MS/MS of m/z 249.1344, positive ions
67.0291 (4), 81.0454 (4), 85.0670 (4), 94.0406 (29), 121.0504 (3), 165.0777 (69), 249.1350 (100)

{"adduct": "[M+H-CH3OH]+", "formula": "C13H20N4O3", "precursor_ion": "C12H17N4O2+", "smiles": "n1ccnc(N)c1C(=O)N(CCOC)C1CCOC1C", "instrument": "Bruker timsTOF Pro 2", "collision_energy": "stepped 20/40/60 eV", "ccs": "151.4"}
